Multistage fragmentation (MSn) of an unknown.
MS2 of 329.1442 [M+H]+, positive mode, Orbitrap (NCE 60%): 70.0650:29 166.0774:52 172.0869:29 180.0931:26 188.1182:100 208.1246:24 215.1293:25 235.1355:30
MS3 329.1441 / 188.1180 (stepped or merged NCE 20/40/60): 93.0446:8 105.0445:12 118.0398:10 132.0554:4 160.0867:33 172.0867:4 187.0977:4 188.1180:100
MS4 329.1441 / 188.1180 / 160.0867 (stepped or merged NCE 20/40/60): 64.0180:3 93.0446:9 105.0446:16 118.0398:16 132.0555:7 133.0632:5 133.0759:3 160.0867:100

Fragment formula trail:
C14H22FN4O2S+, minus C3H8FNO2S gives C11H14N3+, minus C2H4 gives C9H10N3+
Q: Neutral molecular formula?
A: C14H21FN4O2S
Q: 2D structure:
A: CN(C1CCN(c2ncnc(C3CC3)c2F)CC1)S(C)(=O)=O
Q: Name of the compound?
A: N-[1-(6-cyclopropyl-5-fluoropyrimidin-4-yl)piperidin-4-yl]-N-methylmethanesulfonamide
